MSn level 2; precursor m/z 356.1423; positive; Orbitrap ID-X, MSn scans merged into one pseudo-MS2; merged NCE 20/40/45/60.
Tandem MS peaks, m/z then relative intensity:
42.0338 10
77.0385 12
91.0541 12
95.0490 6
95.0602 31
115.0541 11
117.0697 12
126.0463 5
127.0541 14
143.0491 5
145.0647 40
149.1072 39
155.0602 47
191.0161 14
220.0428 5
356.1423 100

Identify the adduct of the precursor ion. [M+H]+. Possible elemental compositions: C11H25N5O4S2 (+0.6 ppm), C19H21N3O2S (-1.2 ppm), C10H21N5O9 (+3.1 ppm), C12H21N9S2 (-3.1 ppm), C13H27Cl2N5S (-3.9 ppm); 36 CHNOPSFCl formulas within 5 ppm. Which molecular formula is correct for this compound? C19H21N3O2S. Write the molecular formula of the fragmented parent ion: C19H22N3O2S+. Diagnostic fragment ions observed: 77.0385 = phenyl. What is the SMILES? Cn1cc(C2CCCN(S(=O)(=O)c3cccc4ccccc34)C2)cn1.
